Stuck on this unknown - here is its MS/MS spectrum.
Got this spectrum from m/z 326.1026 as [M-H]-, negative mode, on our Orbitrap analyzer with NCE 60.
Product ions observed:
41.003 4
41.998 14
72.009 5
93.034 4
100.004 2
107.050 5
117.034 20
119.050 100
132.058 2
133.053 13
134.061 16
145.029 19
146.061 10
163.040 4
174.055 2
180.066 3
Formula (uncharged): C18H17NO5. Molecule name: (2S)-3-(4-hydroxyphenyl)-2-[3-(4-hydroxyphenyl)prop-2-enamido]propanoic acid. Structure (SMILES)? c1cc(CC(NC(=O)C=Cc2ccc(O)cc2)C(=O)O)ccc1O.
